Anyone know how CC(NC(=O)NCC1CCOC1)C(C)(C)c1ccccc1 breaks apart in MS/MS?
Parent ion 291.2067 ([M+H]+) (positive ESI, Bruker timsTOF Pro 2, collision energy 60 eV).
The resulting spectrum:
strong (>30%): 91.055 105.071 [C8H9+]
medium (5-30%): 103.055 [C8H7+] 77.040 [C6H5+] 79.056 [C6H7+] 102.092 [C5H12NO+] 85.066 [C5H9O+]
weak (<5%): 67.056 [C5H7+]
CCS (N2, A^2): 166.7
